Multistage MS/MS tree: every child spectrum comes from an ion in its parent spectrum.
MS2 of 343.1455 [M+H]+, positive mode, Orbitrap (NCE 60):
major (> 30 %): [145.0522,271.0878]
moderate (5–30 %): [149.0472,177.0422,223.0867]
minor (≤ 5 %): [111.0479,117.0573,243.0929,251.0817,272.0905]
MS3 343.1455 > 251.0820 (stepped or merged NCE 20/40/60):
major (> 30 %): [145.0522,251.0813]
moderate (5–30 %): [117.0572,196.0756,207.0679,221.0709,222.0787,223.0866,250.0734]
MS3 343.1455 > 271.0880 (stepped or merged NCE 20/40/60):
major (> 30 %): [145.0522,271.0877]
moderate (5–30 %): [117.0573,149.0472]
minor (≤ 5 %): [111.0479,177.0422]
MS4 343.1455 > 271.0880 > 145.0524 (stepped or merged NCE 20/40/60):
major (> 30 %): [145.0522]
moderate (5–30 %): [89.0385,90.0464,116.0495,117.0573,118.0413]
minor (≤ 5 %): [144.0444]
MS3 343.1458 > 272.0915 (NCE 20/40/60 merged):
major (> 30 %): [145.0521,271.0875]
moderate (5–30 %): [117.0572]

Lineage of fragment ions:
C19H20FN2O3+ -(C4H9FO)-> C15H11N2O2+
C19H20FN2O3+ -(C4H8O)-> C15H12FN2O2+ -(C6H5FNO)-> C9H7NO+
Q: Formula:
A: C19H19FN2O3
Q: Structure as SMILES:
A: c1cc(Oc2ccnc3cc(OCC(C)(C)O)ccc23)c(F)cc1N
